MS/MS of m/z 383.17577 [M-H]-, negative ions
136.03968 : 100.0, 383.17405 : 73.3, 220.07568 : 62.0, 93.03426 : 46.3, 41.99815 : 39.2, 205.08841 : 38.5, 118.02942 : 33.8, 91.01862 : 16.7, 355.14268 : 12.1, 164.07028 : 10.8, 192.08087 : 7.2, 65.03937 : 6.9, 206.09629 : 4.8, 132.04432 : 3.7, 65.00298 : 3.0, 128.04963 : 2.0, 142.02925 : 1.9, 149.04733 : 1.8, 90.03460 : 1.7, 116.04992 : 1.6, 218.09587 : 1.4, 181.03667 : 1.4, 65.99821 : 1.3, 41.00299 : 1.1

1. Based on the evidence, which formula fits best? C25H24N2O2
2. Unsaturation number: 15
3. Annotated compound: 2-ethoxy-N-[2-(1H-indol-3-yl)-2-phenylethyl]benzamide
4. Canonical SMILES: CCOc1ccccc1C(=O)NCC(c1ccccc1)c1c[nH]c2ccccc12
5. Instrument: Orbitrap ID-X, MSn scans merged into one pseudo-MS2
6. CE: stepped or merged NCE 20/30/40/60
